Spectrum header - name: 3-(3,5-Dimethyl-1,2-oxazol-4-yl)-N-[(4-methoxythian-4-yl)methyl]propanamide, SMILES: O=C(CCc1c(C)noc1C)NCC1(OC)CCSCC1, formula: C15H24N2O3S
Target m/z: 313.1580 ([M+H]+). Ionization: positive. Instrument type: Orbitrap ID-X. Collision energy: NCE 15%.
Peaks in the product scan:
peak_mz | abundance | assignment
----- | ----- | -----
281.1318 | 999 | C14H21N2O2S+
130.0680 | 114 | C6H12NS+
113.0414 | 58 | C6H9S+
